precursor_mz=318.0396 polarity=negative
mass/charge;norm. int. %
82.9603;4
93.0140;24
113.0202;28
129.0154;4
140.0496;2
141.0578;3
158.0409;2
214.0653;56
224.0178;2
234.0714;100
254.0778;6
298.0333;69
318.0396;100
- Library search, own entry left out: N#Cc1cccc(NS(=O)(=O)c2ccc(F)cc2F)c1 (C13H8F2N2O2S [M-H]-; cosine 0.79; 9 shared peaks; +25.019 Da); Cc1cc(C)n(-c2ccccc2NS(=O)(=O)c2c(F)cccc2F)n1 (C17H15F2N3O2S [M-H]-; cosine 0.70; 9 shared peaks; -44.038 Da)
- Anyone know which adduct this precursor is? [M-H]-
- Elemental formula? C16H11F2NO2S
- Can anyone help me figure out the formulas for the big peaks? 298.0333 C16H9FNO2S-, 113.0202 C6H3F2-, 93.0140 C6H2F-
- What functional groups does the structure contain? aniline nitrogen, sulfonamide, benzene ring, aryl fluoride
- Putative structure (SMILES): c1(S(=O)(=O)Nc2ccc3ccccc3c2)c(F)cccc1F
- Instrument: Orbitrap ID-X
- CE: merged NCE 20/30/60
